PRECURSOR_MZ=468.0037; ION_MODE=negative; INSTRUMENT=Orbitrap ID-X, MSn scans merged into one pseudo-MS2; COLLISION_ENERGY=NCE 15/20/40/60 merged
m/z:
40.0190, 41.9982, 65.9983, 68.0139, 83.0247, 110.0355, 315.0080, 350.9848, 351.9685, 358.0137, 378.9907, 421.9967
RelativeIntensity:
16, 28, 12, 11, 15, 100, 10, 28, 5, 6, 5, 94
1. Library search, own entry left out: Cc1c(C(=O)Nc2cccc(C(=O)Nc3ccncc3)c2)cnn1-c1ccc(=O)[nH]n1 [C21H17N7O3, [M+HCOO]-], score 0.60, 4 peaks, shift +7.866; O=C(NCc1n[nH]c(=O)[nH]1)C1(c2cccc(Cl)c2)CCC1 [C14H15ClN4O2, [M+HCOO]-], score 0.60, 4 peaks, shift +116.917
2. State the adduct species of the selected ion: [M+HCOO]-
3. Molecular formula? C17H12Cl3N5O2
4. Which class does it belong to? Benzene and substituted derivatives / Benzophenones
5. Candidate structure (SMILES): NC(=O)c1nnn(Cc2cc(Cl)c(C(=O)c3ccc(Cl)cc3)c(Cl)c2)c1N
6. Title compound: Carboxyamidotriazole
